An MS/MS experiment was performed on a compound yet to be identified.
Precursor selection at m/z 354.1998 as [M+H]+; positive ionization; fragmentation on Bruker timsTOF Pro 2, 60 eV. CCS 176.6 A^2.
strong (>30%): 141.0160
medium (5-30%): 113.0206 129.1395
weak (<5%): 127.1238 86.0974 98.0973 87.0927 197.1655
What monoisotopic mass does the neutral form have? 353.1915
Formula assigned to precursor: C18H26F2N3O2+
Main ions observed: 141.0160 C7H3F2O+, 129.1395 C7H17N2+, 113.0206 C6H3F2+
Formula: C18H25F2N3O2
Record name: 2,4-difluoro-N-[4-oxo-4-(4-propylpiperazin-1-yl)butyl]benzamide
Identify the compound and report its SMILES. CCCN1CCN(C(=O)CCCNC(=O)c2ccc(F)cc2F)CC1
